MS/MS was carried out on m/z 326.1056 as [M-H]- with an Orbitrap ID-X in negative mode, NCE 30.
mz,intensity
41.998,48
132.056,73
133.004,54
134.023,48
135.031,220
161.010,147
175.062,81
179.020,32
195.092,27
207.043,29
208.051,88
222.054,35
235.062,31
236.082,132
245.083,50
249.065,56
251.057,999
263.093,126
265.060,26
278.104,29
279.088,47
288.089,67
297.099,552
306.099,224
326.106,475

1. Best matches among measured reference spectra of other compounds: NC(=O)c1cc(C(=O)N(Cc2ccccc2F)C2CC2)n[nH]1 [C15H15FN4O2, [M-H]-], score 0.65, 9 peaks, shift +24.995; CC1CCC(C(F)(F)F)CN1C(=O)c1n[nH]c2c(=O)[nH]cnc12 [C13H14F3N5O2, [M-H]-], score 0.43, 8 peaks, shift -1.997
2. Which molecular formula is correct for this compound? C16H14FN5O2
3. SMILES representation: O=C(c1[nH]nc2c(=O)[nH]cnc12)N(Cc1ccccc1F)C1CC1
4. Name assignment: N-cyclopropyl-N-[(2-fluorophenyl)methyl]-7-oxo-1H,6H,7H-pyrazolo[4,3-d]pyrimidine-3-carboxamide
